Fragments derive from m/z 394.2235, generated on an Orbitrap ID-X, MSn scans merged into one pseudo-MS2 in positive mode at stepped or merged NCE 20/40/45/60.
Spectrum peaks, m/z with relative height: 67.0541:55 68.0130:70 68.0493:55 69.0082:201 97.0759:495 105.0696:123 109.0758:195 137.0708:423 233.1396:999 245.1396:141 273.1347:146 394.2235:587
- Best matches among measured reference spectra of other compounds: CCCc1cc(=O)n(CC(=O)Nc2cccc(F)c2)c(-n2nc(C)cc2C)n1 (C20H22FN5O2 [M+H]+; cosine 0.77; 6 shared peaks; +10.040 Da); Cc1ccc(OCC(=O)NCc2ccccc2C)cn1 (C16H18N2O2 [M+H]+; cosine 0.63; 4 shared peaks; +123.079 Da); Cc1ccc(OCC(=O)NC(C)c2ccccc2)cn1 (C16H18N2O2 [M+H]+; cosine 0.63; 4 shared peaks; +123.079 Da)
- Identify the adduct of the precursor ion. [M+H]+
- What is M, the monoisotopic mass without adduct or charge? 393.2165
- Which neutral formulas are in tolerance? C18H32FNO7 (-0.1 ppm), C22H27N5O2 (-0.6 ppm), C19H36FNO2S2 (-2.4 ppm); 24 CHNOPSFCl formulas within 5 ppm
- Molecular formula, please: C22H27N5O2
- Translate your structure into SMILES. CCCc1cc(=O)n(CC(=O)NCCc2ccccc2)c(-n2nc(C)cc2C)n1
